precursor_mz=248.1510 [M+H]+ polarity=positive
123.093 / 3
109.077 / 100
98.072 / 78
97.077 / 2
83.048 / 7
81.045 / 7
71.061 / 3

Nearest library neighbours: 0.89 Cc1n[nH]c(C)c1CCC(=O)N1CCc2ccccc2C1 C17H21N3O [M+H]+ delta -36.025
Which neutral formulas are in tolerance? C12H17N5O (+1.7 ppm), C7H17F4N5 (+6.9 ppm), C11H21NO5 (+7.1 ppm); 7 CHNOPSFCl formulas within 10 ppm
Formula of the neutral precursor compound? C12H17N5O
SMILES: Cc1c(CCC(=O)Nc2ccnn2C)cnn1C
MS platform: Bruker timsTOF Pro 2
Which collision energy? 40 eV
CCS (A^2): 160.2
